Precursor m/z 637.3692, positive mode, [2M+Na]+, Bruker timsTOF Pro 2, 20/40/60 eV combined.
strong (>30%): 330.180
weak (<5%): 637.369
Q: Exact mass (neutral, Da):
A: 307.1896
Q: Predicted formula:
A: C16H25N3O3
Q: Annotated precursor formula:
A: C32H50N6NaO6+
